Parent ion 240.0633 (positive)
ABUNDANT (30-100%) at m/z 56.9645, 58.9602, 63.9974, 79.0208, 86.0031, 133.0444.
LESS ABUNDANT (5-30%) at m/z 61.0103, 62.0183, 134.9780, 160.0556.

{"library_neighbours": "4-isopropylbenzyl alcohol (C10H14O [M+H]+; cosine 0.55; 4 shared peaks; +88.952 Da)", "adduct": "[M+Na]+", "candidate_formulas": "C12H11NO3 (+0.9 ppm), C7H14F3NOS (-3.4 ppm), C7H12ClN5O (+4.8 ppm); 5 CHNOPSFCl formulas within 5 ppm", "formula": "C12H11NO3", "smiles": "c1(-c2c[nH]cc2C(=O)O)ccccc1OC", "instrument": "Orbitrap ID-X", "collision_energy": "NCE 60%"}
